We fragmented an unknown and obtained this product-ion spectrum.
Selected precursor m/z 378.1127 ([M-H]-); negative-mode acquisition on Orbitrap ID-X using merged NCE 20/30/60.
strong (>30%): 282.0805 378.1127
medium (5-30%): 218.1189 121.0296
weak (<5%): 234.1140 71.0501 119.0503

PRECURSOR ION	C17H20N3O5S-
FRAGMENTS	282.0805 C13H16NO4S-; 218.1189 C13H16NO2-
FORMULA	C17H21N3O5S
SMILES	Cc1cc(NS(=O)(=O)c2cccc(C(=O)N3CCOCC(C)C3)c2)no1
